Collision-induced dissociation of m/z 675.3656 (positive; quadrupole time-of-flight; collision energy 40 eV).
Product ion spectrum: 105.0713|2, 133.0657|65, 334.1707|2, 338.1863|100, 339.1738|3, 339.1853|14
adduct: [2M+H]+
formula: C20H23N3O2
fragments: 338.1863 C20H24N3O2+, 133.0657 C9H9O+
groups: amide, benzene ring, pyridine, piperidine
smiles: Cc1cccc(C(=O)N2CCC(C(=O)Nc3cccnc3)CC2)c1C
